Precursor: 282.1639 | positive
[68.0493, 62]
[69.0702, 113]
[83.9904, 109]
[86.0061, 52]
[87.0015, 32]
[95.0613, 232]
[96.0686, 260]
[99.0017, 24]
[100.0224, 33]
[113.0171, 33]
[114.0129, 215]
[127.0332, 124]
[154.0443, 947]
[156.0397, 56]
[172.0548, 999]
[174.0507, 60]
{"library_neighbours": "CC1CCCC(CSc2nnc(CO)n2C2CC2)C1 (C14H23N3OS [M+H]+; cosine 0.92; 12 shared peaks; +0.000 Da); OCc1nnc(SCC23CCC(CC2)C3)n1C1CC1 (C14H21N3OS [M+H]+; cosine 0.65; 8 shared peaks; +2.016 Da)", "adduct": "[M+H]+", "candidate_formulas": "C14H23N3OS (+1.6 ppm), C12H28NO2PS (-4.3 ppm), C15H24NO2P (+7.7 ppm), C14H20FN3O2 (+9.5 ppm); 15 CHNOPSFCl formulas within 10 ppm", "formula": "C14H23N3OS", "smiles": "OCc1nnc(SCC2CCCCCC2)n1C1CC1", "instrument": "Bruker timsTOF Pro 2", "collision_energy": "40 eV", "ccs": "173.1"}
